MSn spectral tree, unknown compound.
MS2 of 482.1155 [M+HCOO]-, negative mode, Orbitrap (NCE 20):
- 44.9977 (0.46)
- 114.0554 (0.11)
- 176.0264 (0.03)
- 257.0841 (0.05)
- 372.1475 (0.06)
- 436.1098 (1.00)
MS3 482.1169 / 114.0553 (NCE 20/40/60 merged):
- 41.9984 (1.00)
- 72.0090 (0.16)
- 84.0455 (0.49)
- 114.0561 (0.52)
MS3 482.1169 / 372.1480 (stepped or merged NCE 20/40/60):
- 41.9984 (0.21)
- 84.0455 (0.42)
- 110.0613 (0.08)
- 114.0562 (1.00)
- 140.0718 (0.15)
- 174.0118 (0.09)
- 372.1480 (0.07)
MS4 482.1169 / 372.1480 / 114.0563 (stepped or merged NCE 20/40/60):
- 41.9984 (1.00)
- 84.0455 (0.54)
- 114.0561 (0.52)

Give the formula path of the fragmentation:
C21H25ClN3O6S-, minus C16H17ClN2O4S gives C5H8NO2-
C21H25ClN3O6S-, minus CH2O4S gives C20H23ClN3O2-, minus C15H15ClN2 gives C5H8NO2-
Question: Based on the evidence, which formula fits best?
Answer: C20H24ClN3O4S
Question: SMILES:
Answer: CC1=C(c2cccc(Cl)c2)S(=O)(=O)N=C1N1CCC(NC(=O)C2CCCO2)CC1
Question: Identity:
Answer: N-{1-[5-(3-CHLOROPHENYL)-4-METHYL-1,1-DIOXIDO-3-ISOTHIAZOLYL]-4-PIPERIDINYL}TETRAHYDRO-2-FURANCARBOXAMIDE
